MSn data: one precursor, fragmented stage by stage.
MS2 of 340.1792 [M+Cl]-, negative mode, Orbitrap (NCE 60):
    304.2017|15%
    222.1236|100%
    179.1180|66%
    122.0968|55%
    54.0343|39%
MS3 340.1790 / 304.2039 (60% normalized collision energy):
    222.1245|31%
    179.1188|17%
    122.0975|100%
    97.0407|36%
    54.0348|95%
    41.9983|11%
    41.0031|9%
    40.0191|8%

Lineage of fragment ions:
C17H27ClN3O2-, minus ClH gives C17H26N3O2-
FORMULA	C17H27N3O2
SMILES	CNc1cc(=O)n(C2CCCCC2)c(=O)n1C1CCCCC1
NAME	1,3-dicyclohexyl-6-(methylamino)-2,4(1H,3H)-pyrimidinedione
